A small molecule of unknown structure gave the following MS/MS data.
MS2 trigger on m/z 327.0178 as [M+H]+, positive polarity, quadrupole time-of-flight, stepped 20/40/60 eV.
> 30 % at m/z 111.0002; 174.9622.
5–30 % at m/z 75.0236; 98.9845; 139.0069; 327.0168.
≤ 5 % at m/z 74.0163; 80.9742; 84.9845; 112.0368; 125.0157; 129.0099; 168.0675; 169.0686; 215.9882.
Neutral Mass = 326.0104
Precursor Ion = C11H11ClF3N2O2S+
Fragments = 174.9622 C6H4ClO2S+, 112.0368 C3H5F3N+
Formula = C11H10ClF3N2O2S
Rdbe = 6
Groups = nitrile; sulfonamide; benzene ring; trifluoromethyl; aryl chloride
Smiles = C(#N)CCN(CC(F)(F)F)S(=O)(=O)c1ccc(Cl)cc1
